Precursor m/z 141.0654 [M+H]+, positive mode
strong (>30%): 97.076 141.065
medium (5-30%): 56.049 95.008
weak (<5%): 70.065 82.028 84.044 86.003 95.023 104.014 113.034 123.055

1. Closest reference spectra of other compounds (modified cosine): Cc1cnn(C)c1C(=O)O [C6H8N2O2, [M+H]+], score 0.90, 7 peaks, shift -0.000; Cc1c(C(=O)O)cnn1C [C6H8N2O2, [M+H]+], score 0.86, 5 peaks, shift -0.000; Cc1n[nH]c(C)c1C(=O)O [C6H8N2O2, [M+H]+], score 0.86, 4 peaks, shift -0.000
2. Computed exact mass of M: 140.0586
3. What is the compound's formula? C6H8N2O2
4. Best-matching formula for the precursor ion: C6H9N2O2+
5. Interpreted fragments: 97.076 C5H9N2+
6. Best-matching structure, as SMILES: Cc1nn(C)cc1C(=O)O
7. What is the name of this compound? 1,3-Dimethyl-1H-pyrazole-4-carboxylic acid
8. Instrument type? Orbitrap ID-X
9. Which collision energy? NCE 20%
